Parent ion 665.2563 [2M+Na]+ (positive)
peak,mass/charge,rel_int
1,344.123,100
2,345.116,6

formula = C16H15N7O
instrument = Bruker timsTOF Pro 2
collision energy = 20 eV
ccs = 257.9
